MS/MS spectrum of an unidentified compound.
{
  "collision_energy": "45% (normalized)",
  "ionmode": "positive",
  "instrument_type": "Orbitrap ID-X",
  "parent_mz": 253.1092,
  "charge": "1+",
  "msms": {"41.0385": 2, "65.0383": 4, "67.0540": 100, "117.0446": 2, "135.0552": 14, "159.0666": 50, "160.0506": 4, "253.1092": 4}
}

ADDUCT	[M+H]+
FORMULA	C14H12N4O
GROUPS	pyridine
SMILES	c12cc[nH]c1ccnc2-c1noc(C2CC=CC2)n1
